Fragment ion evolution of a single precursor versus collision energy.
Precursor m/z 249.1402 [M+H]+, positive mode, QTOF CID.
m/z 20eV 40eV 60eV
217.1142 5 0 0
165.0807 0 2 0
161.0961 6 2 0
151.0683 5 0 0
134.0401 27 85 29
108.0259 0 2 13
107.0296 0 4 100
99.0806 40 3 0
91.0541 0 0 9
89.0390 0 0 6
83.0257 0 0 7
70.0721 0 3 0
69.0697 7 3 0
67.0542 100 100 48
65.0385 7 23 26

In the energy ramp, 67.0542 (C5H7+) starts as the base peak and 107.0296 (C7H4F+) ends as it.
Major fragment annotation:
134.0401 C8H5FN+; 107.0296 C7H4F+; 99.0806 C6H11O+; 67.0542 C5H7+; 65.0385 C5H5+
Give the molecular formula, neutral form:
C14H17FN2O
Compound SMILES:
COCC(NCc1ccc(F)c(C#N)c1)C1CC1
